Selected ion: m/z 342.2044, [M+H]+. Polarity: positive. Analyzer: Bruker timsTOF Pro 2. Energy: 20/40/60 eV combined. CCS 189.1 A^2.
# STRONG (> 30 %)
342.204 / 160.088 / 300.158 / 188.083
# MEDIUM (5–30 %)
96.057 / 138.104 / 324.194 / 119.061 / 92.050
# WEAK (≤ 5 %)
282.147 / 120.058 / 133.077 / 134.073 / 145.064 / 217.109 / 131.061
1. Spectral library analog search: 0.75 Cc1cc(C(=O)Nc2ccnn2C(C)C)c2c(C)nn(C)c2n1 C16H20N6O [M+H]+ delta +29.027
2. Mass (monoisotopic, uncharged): 341.1964
3. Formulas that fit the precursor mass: C14H24FN7O2 (-1.3 ppm), C17H23N7O (+2.1 ppm), C17H31N3S2 (+3.5 ppm), C11H25F2N7O3 (-4.6 ppm), C21H27NO3 (-5.8 ppm); 32 CHNOPSFCl formulas within 10 ppm
4. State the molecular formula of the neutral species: C17H23N7O
5. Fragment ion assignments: 300.158 C14H18N7O+, 188.083 C10H10N3O+, 160.088 C9H10N3+
6. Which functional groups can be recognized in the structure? amide, pyridine, pyrazole
7. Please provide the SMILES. Cc1cc(C(=O)NCCc2nncn2C(C)C)c2c(C)nn(C)c2n1
8. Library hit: 1,3,6-trimethyl-N-{2-[4-(propan-2-yl)-4H-1,2,4-triazol-3-yl]ethyl}-1H-pyrazolo[3,4-b]pyridine-4-carboxamide
